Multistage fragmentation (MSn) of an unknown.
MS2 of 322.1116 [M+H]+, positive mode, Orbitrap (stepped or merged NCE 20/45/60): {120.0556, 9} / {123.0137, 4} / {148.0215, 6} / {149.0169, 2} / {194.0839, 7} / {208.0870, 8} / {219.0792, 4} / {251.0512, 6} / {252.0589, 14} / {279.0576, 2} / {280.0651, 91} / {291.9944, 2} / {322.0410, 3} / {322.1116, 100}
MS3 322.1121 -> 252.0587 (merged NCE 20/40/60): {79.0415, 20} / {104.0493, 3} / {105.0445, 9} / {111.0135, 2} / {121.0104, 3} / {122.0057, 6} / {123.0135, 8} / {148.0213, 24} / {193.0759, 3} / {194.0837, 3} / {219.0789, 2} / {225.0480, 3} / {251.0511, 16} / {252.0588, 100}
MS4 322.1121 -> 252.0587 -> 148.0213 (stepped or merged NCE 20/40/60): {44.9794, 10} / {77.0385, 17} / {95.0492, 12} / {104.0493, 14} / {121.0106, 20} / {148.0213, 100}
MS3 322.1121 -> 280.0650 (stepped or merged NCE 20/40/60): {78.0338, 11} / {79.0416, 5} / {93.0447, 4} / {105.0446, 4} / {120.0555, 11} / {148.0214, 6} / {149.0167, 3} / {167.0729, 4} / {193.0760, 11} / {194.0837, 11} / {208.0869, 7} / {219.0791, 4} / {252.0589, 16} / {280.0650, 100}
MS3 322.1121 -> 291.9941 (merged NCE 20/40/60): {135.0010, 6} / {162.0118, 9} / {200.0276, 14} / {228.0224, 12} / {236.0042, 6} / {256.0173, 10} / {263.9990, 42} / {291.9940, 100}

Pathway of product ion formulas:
C17H16N5S+ -(C3H6)-> C14H10N5S+
Question: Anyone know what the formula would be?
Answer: C17H15N5S
Question: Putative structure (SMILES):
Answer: n1c(-c2cccnc2)nc2c3ccccc3nc(SCCC)n12
Question: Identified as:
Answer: 5-(propylthio)-2-pyridin-3-yl[1,2,4]triazolo[1,5-c]quinazoline
